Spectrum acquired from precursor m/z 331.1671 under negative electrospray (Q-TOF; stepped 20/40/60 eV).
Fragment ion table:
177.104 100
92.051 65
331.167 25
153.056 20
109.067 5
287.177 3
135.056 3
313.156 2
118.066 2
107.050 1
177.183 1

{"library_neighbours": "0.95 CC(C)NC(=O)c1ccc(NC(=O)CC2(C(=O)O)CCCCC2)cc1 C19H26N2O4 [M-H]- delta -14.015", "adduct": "[M-H]-", "neutral_mass": "332.1736", "candidate_formulas": "C18H24N2O4 (+2.3 ppm), C13H25ClN6O2 (+4.9 ppm), C19H25FN2S (+6.4 ppm); 35 CHNOPSFCl formulas within 10 ppm", "formula": "C18H24N2O4", "fragments": "177.104 C10H13N2O-, 153.056 C8H9O3-, 109.067 C7H9O-, 92.051 C6H6N-", "smiles": "c1cc(C(=O)NC(C)C)ccc1NC(=O)CC1(C(=O)O)CCCC1"}
